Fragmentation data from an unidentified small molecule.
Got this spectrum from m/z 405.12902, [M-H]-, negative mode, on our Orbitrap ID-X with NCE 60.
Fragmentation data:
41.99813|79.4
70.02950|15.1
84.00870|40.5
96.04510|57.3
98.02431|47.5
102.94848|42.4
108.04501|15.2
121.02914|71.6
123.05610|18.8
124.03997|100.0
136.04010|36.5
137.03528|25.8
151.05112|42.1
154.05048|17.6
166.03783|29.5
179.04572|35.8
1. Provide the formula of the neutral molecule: C19H22N2O8
2. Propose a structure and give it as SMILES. N1C(=O)C2(O)NC(=O)C1(C(O)C(C)(O)COC(=O)c1ccccc1)OCCC2=C
3. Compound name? Bicyclomycin benzoate
